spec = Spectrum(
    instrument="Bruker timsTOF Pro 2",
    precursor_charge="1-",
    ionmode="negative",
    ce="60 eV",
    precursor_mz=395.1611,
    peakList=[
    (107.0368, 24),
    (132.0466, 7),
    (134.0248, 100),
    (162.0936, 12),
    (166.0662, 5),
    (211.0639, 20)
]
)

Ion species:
[M+HCOO]-
Neutral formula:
C21H22N2O3
Major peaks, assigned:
211.0639 C13H9NO2-; 166.0662 C12H8N-; 162.0936 C10H12NO-; 134.0248 C7H4NO2-; 132.0466 C8H6NO-
Deduced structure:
c1ccc(C(=O)N2CC(C)(C)Oc3ccccc32)cc1C(=O)NC1CC1
Putative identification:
N-cyclopropyl-3-(2,2-dimethyl-3,4-dihydro-2H-1,4-benzoxazine-4-carbonyl)benzamide
